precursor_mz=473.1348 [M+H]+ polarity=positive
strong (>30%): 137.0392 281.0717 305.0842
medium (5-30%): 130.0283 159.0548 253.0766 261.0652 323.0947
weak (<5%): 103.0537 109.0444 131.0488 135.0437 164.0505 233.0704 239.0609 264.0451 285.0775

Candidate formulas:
C17H28ClF2N4O3PS (-0.2 ppm), C22H16F4N6O2 (+0.9 ppm), C10H19F6N10O3P (-1.7 ppm), C17H22F5N4O4P (-5.0 ppm); 203 CHNOPSFCl formulas within 5 ppm
Based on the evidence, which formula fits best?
C22H16F4N6O2
Label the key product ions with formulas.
281.0717 C16H10FN2O2+; 261.0652 C16H9N2O2+; 159.0548 C9H7N2O+; 137.0392 C8H6FO+; 130.0283 C8H4NO+
What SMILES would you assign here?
O=C(c1cc(Cc2n[nH]c(=O)c3ccccc23)ccc1F)N1CCn2nc(C(F)(F)F)nc2C1
Library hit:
Fluzoparib
Instrument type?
Orbitrap ID-X
Which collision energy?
45% (normalized)
